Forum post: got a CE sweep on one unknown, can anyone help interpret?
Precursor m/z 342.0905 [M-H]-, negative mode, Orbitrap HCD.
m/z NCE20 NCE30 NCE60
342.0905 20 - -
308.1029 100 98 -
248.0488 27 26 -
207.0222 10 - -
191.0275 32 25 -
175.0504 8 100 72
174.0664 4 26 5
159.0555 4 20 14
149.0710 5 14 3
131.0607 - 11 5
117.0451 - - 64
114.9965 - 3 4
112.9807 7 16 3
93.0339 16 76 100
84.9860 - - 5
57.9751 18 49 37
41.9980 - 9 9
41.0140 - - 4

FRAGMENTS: 248.0488 C11H10N3O2S-, 207.0222 C9H7N2O2S-, 191.0275 C9H7N2OS-, 149.0710 C8H9N2O-, 131.0607 C8H7N2-, 117.0451 C7H5N2-, 112.9807 C3HN2OS-, 93.0339 C6H5O-
FORMULA: C17H17N3O3S
SMILES: Cc1ccc(C(=O)NNC(=S)NC(=O)COc2ccccc2)cc1
